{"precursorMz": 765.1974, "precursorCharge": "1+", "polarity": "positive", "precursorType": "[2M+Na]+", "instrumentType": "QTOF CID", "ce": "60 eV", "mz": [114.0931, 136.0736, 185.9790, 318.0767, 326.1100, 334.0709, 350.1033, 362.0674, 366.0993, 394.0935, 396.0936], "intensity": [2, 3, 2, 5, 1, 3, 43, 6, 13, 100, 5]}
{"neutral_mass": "371.1039", "formula": "C16H21NO7S", "smiles": "COCC1(C(=O)O)CCCN1S(=O)(=O)c1cccc2c1OCCCO2", "name": "1-(3,4-dihydro-2H-1,5-benzodioxepine-6-sulfonyl)-2-(methoxymethyl)pyrrolidine-2-carboxylic acid"}
